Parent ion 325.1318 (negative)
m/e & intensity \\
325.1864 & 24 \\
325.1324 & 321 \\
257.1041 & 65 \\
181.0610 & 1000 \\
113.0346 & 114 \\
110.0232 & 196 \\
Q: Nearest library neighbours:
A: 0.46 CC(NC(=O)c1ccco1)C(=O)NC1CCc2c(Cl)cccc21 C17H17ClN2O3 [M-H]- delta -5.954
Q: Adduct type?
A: [M-H]-
Q: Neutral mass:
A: 326.1379
Q: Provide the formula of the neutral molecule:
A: C17H18N4O3
Q: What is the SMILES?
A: C(CC(=O)NCCc1cn2ccccc2n1)NC(=O)c1ccco1
Q: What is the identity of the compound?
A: 3-[(furan-2-yl)formamido]-N-(2-{imidazo[1,2-a]pyridin-2-yl}ethyl)propanamide
Q: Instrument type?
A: Bruker timsTOF Pro 2
Q: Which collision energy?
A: 20 eV
Q: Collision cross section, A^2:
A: 172.0
